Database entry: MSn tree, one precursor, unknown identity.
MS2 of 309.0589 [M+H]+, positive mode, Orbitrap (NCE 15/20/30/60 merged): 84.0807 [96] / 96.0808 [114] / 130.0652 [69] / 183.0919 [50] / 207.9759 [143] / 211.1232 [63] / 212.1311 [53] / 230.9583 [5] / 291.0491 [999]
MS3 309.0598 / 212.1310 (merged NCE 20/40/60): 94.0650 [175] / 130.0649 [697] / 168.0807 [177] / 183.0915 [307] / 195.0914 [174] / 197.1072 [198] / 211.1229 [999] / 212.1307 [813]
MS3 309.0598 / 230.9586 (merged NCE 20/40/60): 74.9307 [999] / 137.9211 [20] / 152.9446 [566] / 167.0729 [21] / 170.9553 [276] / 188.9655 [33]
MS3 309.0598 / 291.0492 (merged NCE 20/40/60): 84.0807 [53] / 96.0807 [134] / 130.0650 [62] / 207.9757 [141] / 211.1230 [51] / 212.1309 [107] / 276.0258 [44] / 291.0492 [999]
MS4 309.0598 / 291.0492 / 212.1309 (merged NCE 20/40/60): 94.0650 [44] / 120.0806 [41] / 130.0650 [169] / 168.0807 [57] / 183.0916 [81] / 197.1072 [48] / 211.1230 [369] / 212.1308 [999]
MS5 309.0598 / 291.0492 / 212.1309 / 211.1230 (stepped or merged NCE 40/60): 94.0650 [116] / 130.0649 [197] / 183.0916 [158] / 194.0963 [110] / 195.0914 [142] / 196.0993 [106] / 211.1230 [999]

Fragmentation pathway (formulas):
C14H18BrN2O+, minus BrH2O gives C14H16N2+
C14H18BrN2O+, minus H2O gives C14H16BrN2+, minus Br gives C14H16N2+, minus H gives C14H15N2+
{"formula": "C14H17BrN2O", "smiles": "CN1CCCC1C(O)c1c[nH]c2ccc(Br)cc12"}
